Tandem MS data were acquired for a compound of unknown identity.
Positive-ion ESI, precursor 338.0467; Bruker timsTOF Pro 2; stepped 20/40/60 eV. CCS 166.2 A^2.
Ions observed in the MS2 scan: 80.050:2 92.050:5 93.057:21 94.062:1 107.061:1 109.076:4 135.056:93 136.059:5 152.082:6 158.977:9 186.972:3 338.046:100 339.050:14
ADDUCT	[M+H]+
FORMULA	C15H13Cl2N3O2
GROUPS	urea, benzene ring, pyridine, aryl chloride
SMILES	O=C(NCc1cccnc1)NC1COc2c1ccc(Cl)c2Cl
